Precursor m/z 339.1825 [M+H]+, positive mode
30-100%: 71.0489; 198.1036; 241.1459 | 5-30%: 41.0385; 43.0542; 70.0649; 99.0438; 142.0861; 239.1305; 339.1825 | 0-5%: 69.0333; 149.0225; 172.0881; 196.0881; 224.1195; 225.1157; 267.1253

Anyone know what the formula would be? C16H23FN4O3
Predicted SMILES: CC(C)c1nc(N2CCN(C(=O)C3CCOC3)CC2)[nH]c(=O)c1F
Which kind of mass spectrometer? Orbitrap ID-X
Which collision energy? 45% (normalized)
